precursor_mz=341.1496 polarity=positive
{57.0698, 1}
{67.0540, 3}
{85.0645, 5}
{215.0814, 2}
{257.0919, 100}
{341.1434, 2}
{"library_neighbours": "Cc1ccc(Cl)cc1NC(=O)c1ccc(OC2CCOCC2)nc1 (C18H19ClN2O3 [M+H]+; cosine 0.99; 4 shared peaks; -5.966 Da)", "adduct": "[M+H]+", "formula": "C19H20N2O4", "fragments": "257.0919 C14H13N2O3+, 85.0645 C5H9O+", "smiles": "CC(=O)c1ccc(NC(=O)c2ccnc(OC3CCOCC3)c2)cc1", "name": "N-(4-acetylphenyl)-2-(oxan-4-yloxy)pyridine-4-carboxamide", "instrument": "Orbitrap ID-X", "collision_energy": "20% (normalized)"}
